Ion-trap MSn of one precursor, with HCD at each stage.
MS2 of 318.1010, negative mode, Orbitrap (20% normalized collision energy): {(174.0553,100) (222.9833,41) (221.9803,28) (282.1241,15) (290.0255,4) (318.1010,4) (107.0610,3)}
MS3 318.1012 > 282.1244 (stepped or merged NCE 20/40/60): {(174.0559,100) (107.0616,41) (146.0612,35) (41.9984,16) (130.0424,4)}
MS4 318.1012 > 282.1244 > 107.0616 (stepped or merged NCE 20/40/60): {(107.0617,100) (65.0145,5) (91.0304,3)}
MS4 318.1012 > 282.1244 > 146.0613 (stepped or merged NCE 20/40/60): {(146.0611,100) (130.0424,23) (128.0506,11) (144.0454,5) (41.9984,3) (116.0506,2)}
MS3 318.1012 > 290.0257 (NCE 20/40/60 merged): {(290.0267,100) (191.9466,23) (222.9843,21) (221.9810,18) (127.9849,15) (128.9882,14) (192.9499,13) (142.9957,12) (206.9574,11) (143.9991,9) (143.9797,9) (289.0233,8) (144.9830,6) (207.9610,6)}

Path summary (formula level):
C16H17ClN3O2- -(ClH)-> C16H16N3O2- -(C10H9NO2)-> C6H7N2-
C16H17ClN3O2- -(ClH)-> C16H16N3O2- -(C7H8N2O)-> C9H8NO-
ADDUCT: [M+Cl]-
FORMULA: C16H17N3O2
SMILES: Cc1cnccc1NC(=O)NC1c2ccccc2CC1O
